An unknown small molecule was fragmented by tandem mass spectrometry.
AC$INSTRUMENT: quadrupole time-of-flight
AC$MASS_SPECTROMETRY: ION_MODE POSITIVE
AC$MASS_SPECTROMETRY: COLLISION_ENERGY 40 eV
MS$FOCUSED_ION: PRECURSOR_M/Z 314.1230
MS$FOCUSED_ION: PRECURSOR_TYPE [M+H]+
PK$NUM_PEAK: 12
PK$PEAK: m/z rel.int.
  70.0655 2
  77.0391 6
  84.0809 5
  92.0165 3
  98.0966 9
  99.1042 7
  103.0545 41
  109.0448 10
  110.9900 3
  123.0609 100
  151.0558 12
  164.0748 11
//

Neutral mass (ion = [M+H]+): 314.1230 - 1.0073 = 313.1157 Da.
For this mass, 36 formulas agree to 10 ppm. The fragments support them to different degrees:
C15H18ClF2N3 0.0 ppm, 99%
C13H14F3N5O +2.2 ppm, 99%
C15H20FNO3S +3.0 ppm, 100%
C16H13F2N5 +5.8 ppm, 99%
On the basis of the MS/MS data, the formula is C15H20FNO3S (+3.0 ppm; 6 rings and double bonds).
Explaining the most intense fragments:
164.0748 C6H14NO2S+, loss of C9H7FO
151.0558 C9H8FO+, loss of C6H13NO2S
123.0609 C8H8F+, loss of C7H13NO3S
109.0448 C7H6F+, loss of C8H15NO3S; fluorobenzyl
103.0545 C8H7+, loss of C7H14FNO3S
99.1042 C6H13N+, loss of C9H8FO3S
98.0966 C6H12N+, loss of C9H9FO3S
84.0809 C5H10N+, loss of C10H11FO3S
77.0391 C6H5+, loss of C9H16FNO3S; phenyl
The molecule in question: 4-[3-(3-fluorophenyl)propanoyl]-2,2-dimethyl-1lambda6-thiomorpholine-1,1-dione (C15H20FNO3S), SMILES C1N(C(=O)CCc2cccc(F)c2)CCS(=O)(=O)C1(C)C.
